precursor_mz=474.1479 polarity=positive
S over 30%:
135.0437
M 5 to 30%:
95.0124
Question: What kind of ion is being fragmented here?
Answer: [M+H]+
Question: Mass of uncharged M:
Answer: 473.1409
Question: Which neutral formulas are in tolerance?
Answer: C26H23N3O4S (-0.6 ppm), C23H21F2N3O6 (+1.7 ppm), C13H22F3N9O5S (-2.2 ppm), C14H27N5O11S (-4.6 ppm); 161 CHNOPSFCl formulas within 5 ppm
Question: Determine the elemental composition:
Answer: C26H23N3O4S
Question: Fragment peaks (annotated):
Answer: 135.0437 C8H7O2+; 95.0124 C5H3O2+
Question: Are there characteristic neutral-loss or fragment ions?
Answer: 135.0437 = methylenedioxybenzyl or methoxybenzoyl
Question: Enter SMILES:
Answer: COc1ccc(C(=O)c2sc(N3CCN(C(=O)c4ccco4)CC3)nc2-c2ccccc2)cc1
Question: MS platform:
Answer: Orbitrap ID-X
Question: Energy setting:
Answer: NCE 45%
